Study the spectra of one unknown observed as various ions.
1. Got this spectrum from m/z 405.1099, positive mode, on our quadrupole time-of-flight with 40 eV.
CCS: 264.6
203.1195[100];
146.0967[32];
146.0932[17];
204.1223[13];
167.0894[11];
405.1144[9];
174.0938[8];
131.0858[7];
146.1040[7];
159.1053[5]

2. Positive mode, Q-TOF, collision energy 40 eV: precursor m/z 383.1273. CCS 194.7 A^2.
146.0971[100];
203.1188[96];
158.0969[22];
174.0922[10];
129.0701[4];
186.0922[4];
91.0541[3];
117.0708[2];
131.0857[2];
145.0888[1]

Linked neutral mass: 382.1207 from 405.1099 as [M+Na]+; 382.1200 from 383.1273 as [M+H]+
Formula	C20H19ClN4O2
Fragments	from the [M+Na]+ precursor, 203.1195 C12H15N2O+, 159.1053 C11H13N+, 146.0967 C10H12N+, 131.0858 C10H11+
Smiles	NC(=O)C1(c2ccccc2)CCN(Cc2nc(-c3cccc(Cl)c3)no2)C1
